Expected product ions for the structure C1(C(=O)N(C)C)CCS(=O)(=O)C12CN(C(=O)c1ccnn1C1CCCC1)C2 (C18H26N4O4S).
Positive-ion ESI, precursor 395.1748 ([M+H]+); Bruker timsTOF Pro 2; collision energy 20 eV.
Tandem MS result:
95.025 9
170.027 11
215.088 2
216.070 6
217.085 10
220.072 2
234.114 2
247.120 5
261.133 3
261.138 5
262.142 5
282.055 21
327.114 100
395.175 28
CCS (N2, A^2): 289.4
